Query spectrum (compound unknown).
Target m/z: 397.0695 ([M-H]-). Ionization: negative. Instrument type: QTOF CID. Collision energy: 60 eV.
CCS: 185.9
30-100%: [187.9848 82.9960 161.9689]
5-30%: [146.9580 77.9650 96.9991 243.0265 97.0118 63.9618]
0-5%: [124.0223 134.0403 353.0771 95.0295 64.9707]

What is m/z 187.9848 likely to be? C6H6NO2S2-. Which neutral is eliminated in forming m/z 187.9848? C11H12FNO2. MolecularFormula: C17H19FN2O4S2. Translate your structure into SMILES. O=C(O)C(c1ccc(F)cc1)N1CCC(NS(=O)(=O)c2cccs2)CC1.
